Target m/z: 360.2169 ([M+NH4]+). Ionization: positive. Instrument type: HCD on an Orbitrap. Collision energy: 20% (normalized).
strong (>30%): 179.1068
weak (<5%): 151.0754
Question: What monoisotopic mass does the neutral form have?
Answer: 342.1831
Question: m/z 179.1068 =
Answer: C11H15O2+
Question: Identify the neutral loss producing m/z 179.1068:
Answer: C10H15NO2
Question: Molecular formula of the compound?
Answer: C21H26O4
Question: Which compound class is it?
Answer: Benzenoids > Benzene and substituted derivatives > Methoxybenzenes
Question: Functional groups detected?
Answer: methoxy, benzene ring
Question: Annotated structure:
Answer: C(C=C)c1ccc(OC(C)Cc2ccc(OC)c(OC)c2)c(OC)c1
